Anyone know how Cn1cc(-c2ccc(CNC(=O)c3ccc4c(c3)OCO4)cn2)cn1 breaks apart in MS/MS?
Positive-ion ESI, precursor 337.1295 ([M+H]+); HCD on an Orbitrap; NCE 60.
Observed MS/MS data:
mz_values <- c(65.038, 118.065, 121.028, 131.060, 139.039, 143.060, 145.076, 149.023, 172.087, 173.095)
intensity_values <- c(3, 2, 8, 3, 3, 10, 6, 100, 34, 2)
